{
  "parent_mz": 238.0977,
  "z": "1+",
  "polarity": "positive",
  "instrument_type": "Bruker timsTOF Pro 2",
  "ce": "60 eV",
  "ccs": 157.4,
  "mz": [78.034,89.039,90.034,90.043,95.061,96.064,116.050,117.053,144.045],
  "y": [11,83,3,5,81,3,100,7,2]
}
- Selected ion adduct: [M+H]+
- Mass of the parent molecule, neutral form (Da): 237.0902
- Possible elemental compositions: C6H13ClFN7 (-0.3 ppm), C14H11N3O (+0.9 ppm), C9H11F4N3 (+6.4 ppm), C7H8FN9 (+7.4 ppm), C8H13F2N3O3 (-8.7 ppm); 9 CHNOPSFCl formulas within 10 ppm
- Suggest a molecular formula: C14H11N3O
- Molecular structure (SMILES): c1(NC(=O)c2cccc3cc[nH]c23)ccncc1
- Annotated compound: N-(pyridin-4-yl)-1H-indole-7-carboxamide
